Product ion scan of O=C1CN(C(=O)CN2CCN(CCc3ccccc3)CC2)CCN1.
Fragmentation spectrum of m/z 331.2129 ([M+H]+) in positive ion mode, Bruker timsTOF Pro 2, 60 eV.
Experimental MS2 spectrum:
+++ over 30%:
111.092 [C6H11N2+],105.070 [C8H9+]
++ 5 to 30%:
160.112 [C11H14N+],156.126 [C8H16N2O+],117.071 [C9H9+],103.055 [C8H7+],98.085 [C5H10N2+],97.076 [C5H9N2+],83.060 [C4H7N2+],82.065 [C5H8N+],79.055 [C6H7+],77.039 [C6H5+],70.065 [C4H8N+]
+ up to 5%:
129.070 [C10H9+],128.107,91.055 [C7H7+],84.081 [C5H10N+],72.082 [C4H10N+]
Ion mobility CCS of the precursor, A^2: 177.4
